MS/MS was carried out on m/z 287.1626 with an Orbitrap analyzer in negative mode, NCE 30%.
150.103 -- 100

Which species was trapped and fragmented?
[M-H]-
Identify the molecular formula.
C14H20N6O
Formula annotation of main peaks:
150.103 C8H12N3-
Give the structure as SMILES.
Cn1cc(CNC(=O)Nc2cnc(C(C)(C)C)nc2)cn1
